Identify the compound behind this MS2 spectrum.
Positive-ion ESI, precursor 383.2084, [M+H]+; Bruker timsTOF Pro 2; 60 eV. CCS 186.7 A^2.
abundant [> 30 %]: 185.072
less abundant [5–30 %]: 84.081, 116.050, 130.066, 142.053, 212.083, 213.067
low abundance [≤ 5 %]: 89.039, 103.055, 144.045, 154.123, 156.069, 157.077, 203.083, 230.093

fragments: 213.067 C12H9N2O2+; 185.072 C11H9N2O+; 142.053 C9H6N2+
formula: C21H26N4O3
name: 2-methyl-N-[1-(6-methyl-4-oxo-1-phenyl-1,4-dihydropyridazine-3-carbonyl)piperidin-3-yl]propanamide
smiles: Cc1cc(=O)c(C(=O)N2CCCC(NC(=O)C(C)C)C2)nn1-c1ccccc1
